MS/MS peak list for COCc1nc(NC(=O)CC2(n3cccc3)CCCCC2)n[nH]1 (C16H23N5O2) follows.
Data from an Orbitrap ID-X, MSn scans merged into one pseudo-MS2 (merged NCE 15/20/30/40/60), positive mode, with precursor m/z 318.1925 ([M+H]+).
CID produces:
- Abundant, 30-100%: 43.0291	97.0508 [C3H5N4+]	115.0614 [C3H7N4O+]	129.0769 [C4H9N4O+]
- Less abundant, 5-30%: 42.0338 [C2H4N+]	55.0290	148.1120 [C10H14N+]	190.1225 [C12H16NO+]
